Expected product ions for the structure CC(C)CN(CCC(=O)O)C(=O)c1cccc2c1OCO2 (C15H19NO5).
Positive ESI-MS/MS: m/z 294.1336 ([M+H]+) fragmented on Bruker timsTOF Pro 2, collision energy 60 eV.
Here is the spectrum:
Low abundance: [77.0387, 91.0189, 119.0137, 134.0736]
Less abundant: [93.0338, 121.0285]
Abundant: [65.0387, 149.0240]
